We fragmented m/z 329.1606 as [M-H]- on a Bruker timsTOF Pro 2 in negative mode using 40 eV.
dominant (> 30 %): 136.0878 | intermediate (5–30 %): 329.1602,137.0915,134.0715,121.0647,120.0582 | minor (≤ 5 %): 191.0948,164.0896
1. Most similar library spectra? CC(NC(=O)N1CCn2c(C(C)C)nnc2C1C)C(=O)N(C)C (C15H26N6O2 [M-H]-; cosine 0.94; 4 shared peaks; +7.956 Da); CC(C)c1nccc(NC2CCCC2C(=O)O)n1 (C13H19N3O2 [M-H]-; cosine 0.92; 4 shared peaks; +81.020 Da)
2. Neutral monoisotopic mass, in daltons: 330.1667
3. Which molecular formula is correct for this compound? C15H21F3N4O
4. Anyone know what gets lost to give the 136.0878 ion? C8H10F3NO
5. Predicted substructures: amide; trifluoromethyl
6. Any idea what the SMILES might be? Cn1nnc2c1C(C(=O)NCC1(C(F)(F)F)CCCC1)CCC2
7. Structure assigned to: 1-methyl-N-{[1-(trifluoromethyl)cyclopentyl]methyl}-4,5,6,7-tetrahydro-1H-1,2,3-benzotriazole-7-carboxamide
